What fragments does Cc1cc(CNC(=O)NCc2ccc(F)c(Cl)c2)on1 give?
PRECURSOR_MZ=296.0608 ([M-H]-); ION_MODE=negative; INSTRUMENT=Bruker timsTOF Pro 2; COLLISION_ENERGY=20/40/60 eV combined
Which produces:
{"mass_to_charge": [68.999,70.030,96.009,111.057,122.047,128.013,128.016,128.992,128.995,137.035,148.019,148.022,156.002,183.998,201.023,213.023,213.028,296.060], "height": [2.3,14.7,100.0,4.4,2.4,9.1,6.1,4.7,2.4,11.7,3.1,10.5,33.3,82.9,9.8,13.7,17.5,51.2], "assignment": ["","C3H4NO-","","C5H7N2O-","","C8H2NO-","","C6H3ClF-","","C6H5N2O2-","","C8H3FNO-","C7H4ClFN-","C8H4ClFNO-","","","","C13H12ClFN3O2-"]}
